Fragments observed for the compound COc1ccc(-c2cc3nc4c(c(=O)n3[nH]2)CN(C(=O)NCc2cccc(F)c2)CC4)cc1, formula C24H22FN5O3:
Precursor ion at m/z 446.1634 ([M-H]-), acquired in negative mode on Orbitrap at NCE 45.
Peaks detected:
251.0691 (42), 266.0923 (193, C15H12N3O2-), 280.0955 (284), 295.1190 (999, C16H15N4O2-)
